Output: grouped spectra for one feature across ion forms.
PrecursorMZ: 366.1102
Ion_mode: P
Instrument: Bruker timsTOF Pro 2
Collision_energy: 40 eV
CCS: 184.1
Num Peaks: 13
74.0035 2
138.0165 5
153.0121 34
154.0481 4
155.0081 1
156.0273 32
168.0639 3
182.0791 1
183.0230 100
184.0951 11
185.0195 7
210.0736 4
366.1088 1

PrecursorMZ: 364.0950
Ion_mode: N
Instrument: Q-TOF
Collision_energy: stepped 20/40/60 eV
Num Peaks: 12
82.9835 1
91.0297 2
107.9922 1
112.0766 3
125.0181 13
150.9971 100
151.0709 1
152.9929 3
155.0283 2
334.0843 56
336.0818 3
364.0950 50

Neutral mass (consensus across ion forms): 365.1029 from 366.1102 as [M+H]+, 365.1023 from 364.0950 as [M-H]-
Predicted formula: C14H18F3N3O3S. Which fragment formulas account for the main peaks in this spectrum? from the [M-H]- precursor, 334.0843 C13H15F3N3O2S-, 150.9971 C6H3N2OS-, 125.0181 C5H5N2S-. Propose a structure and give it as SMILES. CC1(C)CN(C(=O)Nc2nc3c(s2)COCC3)CC(C(F)(F)F)O1.
